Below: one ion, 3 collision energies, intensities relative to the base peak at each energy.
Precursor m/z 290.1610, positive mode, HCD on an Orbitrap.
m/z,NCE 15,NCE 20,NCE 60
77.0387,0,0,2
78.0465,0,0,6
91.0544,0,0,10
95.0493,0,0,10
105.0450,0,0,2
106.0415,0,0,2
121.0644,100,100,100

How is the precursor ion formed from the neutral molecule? [M+H]+. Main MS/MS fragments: 121.0644 C8H9O+; 91.0544 C7H7+. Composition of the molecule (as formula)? C14H19N5O2. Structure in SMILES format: COc1ccc(Cn2nnnc2N2CCCOCC2)cc1.
